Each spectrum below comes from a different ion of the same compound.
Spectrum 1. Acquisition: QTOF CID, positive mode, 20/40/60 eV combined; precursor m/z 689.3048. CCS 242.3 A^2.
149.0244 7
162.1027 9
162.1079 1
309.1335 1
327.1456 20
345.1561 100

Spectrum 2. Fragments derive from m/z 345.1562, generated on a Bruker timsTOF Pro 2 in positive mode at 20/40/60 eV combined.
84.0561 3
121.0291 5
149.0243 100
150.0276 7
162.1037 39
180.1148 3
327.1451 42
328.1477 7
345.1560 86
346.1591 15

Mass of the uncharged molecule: 344.1488 from 689.3048 as [2M+H]+, 344.1489 from 345.1562 as [M+H]+.
Neutral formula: C17H20N4O4
What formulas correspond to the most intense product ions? from the [2M+H]+ precursor, 345.1561 C17H21N4O4+, 327.1456 C17H19N4O3+, 162.1027 C9H12N3+, 149.0244 C8H5O3+
2D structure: Cn1cnnc1C1CC(O)C(CNC(=O)c2cccc3c2OCO3)C1
